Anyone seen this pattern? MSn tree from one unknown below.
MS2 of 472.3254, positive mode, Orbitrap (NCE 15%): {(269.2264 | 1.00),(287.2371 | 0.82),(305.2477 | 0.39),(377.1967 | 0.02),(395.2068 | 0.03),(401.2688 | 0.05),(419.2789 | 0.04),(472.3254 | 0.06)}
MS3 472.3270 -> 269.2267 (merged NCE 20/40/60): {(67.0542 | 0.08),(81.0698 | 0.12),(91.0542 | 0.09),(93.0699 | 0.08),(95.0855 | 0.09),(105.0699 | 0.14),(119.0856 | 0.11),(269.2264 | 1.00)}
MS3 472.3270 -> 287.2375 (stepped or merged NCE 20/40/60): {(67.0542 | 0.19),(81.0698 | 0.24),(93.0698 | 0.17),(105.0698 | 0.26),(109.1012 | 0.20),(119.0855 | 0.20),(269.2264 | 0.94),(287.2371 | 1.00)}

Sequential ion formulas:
C25H46NO7+ -(C5H17NO7)-> C20H29+
C25H46NO7+ -(C5H15NO6)-> C20H31O+
- So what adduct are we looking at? [M+NH4]+
- What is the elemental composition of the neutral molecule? C25H42O7
- SMILES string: C1(O)C(O)COC(OC2CC3C(C)(C)C(O)CCC3(C)C(CCC(C)=CCO)C2=C)C1O
